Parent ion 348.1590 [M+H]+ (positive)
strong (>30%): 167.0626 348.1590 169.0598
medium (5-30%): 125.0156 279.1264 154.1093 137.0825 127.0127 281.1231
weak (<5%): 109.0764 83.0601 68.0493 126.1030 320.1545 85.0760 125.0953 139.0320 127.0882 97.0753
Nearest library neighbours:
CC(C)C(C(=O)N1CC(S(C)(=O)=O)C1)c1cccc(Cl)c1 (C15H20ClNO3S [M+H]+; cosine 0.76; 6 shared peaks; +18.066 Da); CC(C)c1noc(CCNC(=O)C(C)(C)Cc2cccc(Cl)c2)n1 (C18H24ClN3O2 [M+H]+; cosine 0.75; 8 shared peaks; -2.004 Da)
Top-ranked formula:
C17H22ClN5O
Lost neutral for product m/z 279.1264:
C2H3N3
Substructure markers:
125.0156 = chlorobenzyl
Structure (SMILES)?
O=C(N1CC(N)C(n2ccnn2)C1)C(C)(C)Cc1cccc(Cl)c1
Which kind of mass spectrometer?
Bruker timsTOF Pro 2
CE:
20 eV
CCS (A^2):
175.3
